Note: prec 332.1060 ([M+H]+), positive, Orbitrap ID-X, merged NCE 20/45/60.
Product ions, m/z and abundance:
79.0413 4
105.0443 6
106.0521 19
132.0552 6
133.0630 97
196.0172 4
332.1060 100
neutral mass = 331.0991
formula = C16H17N3O3S
rdbe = 10
smiles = CCOc1ccc(S(=O)(=O)Nc2ccn3nccc3c2)cc1C
